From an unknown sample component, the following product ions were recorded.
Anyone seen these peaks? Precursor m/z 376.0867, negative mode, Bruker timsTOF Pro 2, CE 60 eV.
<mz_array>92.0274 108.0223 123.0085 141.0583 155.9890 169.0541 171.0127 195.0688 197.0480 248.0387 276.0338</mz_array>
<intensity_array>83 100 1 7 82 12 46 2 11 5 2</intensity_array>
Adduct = [M-H]-
Neutral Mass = 377.0933
Precursor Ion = C18H18NO6S-
Fragments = 171.0127 C7H7O3S-; 155.9890 C6H4O3S-; 108.0223 C6H4O2-; 92.0274 C6H4O-
Formula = C18H19NO6S
Rdbe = 10
Groups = amide; benzene ring
Smiles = CC(Oc1ccc(S(C)(=O)=O)cc1)C(=O)Nc1ccc2c(c1)OCCO2
